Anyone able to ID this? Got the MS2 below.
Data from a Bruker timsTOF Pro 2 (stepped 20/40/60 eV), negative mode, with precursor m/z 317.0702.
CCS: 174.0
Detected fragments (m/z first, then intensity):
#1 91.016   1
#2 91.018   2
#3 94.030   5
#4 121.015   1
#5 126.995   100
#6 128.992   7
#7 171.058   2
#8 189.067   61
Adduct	[M-H]-
Neutral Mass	318.0771
Precursor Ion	C16H14ClN2O3-
Fragments	189.067 C10H9N2O2-; 126.995 C6H4ClO-; 94.030 C5H4NO-
Formula	C16H15ClN2O3
Rdbe	10
Groups	amide, benzene ring, pyridine, pyrrolidine, aryl chloride
Smiles	O=C(c1ccncc1O)N1CCC(Oc2cccc(Cl)c2)C1
